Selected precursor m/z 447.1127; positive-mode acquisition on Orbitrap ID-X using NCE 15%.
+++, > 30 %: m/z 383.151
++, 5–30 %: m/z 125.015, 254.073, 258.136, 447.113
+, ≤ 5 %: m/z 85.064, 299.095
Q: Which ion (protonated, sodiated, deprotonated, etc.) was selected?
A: [M+H]+
Q: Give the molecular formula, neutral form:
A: C22H23ClN2O4S
Q: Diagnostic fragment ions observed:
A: 125.015 = chlorobenzyl
Q: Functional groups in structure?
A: amide, sulfone, benzene ring, indole, aryl chloride
Q: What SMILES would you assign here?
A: O=C(Cn1cc(S(=O)(=O)Cc2ccccc2Cl)c2ccccc21)NCC1CCCO1
